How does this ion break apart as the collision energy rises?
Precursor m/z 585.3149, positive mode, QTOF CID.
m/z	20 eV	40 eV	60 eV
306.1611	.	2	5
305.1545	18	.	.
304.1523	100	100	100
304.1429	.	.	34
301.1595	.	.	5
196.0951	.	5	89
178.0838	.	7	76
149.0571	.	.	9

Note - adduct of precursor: [2M+Na]+
Interpreted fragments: 304.1523 C15H23NNaO4+; 196.0951 C8H15NNaO3+; 178.0838 C8H13NNaO2+
What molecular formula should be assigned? C15H23NO4
Propose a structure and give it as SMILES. O=C(O)CCN(C(=O)C1CC=CCC1)C1CCOCC1
